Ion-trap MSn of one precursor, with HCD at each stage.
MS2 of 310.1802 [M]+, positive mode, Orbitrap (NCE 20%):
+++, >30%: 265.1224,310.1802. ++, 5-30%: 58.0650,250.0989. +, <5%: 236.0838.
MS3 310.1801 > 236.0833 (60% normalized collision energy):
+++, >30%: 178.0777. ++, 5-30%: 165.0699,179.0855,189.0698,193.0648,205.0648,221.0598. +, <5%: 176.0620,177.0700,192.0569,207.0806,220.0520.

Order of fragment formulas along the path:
C20H24NO2+ -(C4H12N)-> C16H12O2+
1. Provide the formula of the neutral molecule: C20H24NO2+
2. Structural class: Aporphines
3. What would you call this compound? N-Methylnuciferine
4. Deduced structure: COc1cc2c3c(c1OC)-c1ccccc1CC3[N+](C)(C)CC2
